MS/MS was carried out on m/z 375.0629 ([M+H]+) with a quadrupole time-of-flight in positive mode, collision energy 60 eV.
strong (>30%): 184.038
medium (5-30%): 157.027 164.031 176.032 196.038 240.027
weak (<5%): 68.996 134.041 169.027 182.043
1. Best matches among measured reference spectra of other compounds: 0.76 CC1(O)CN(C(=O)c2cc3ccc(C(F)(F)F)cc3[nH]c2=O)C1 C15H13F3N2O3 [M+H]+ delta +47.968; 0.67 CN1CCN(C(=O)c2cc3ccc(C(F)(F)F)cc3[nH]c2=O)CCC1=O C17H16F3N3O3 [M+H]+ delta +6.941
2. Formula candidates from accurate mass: C9H12F6N2O7 (+2.0 ppm), C15H13F3N2O4S (+2.2 ppm), C13H24ClO4PS2 (+3.8 ppm), C13H20Cl2O8 (+5.6 ppm), C12H20ClO9P (+6.1 ppm); 188 CHNOPSFCl formulas within 10 ppm
3. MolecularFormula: C15H13F3N2O4S
4. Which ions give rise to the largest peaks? 196.038 C10H5F3N+, 184.038 C9H5F3N+, 164.031 C9H4F2N+
5. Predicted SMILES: O=C(c1cc2ccc(C(F)(F)F)cc2[nH]c1=O)N1CCS(=O)(=O)CC1
